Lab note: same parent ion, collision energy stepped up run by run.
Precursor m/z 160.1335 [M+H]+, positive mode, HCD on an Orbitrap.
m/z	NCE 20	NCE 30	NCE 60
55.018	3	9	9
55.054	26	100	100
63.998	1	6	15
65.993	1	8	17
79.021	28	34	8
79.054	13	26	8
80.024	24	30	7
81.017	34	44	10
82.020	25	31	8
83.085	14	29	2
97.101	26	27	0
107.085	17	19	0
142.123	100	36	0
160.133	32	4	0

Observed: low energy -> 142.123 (C8H16NO+) base peak; high energy -> 55.054 (C4H7+) base peak.
{"fragments": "142.123 C8H16NO+; 107.085 C8H11+; 97.101 C7H13+; 83.085 C6H11+; 79.054 C6H7+; 55.054 C4H7+", "formula": "C8H17NO2", "class": "Fatty Acyls / Fatty acids and conjugates", "smiles": "C(=O)(O)CCCCCCCN", "name": "8-Aminooctanoic acid"}
